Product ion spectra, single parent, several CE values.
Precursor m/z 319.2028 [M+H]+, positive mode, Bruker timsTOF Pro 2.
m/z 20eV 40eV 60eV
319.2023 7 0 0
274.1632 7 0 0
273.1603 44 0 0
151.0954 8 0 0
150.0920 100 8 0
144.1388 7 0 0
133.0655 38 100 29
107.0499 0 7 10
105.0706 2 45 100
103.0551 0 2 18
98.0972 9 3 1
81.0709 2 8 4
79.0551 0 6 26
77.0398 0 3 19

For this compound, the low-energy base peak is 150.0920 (C9H12NO+) and the high-energy base peak is 105.0706 (C8H9+).
{"fragments": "273.1603 C16H21N2O2+, 150.0920 C9H12NO+, 133.0655 C9H9O+, 107.0499 C7H7O+, 105.0706 C8H9+, 103.0551 C8H7+, 79.0551 C6H7+, 77.0398 C6H5+", "formula": "C18H26N2O3", "smiles": "CCOC1CC(CCNC(=O)NC2COc3ccccc3C2)C1", "name": "1-(3,4-dihydro-2H-1-benzopyran-3-yl)-3-[2-(3-ethoxycyclobutyl)ethyl]urea"}
